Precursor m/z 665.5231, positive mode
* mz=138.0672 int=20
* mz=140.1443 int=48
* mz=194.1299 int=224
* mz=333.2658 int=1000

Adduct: [2M+H]+
Formula: C19H32N4O
Name: N-[5-ethyl-1-(2-methylpropyl)-1H-pyrazol-4-yl]-9-methyl-6-azaspiro[3.5]nonane-6-carboxamide
Smiles: CCc1c(NC(=O)N2CCC(C)C3(CCC3)C2)cnn1CC(C)C
Instrument: Bruker timsTOF Pro 2
Collision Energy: 20/40/60 eV combined
Ccs: 272.9
